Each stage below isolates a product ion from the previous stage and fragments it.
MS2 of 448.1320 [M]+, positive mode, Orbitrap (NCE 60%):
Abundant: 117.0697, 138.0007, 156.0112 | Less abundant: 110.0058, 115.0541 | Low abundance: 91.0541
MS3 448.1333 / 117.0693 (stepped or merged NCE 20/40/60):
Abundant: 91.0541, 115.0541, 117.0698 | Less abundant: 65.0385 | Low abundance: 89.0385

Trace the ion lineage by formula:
C24H22N3O4S+, minus C15H13N3O4S gives C9H9+
- Best-fit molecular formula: C24H22N3O4S+
- Identify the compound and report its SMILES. COc1ccccc1N1C(=O)C2SC=CC2=[N+](CC(=O)NC2CCc3ccccc32)C1=O
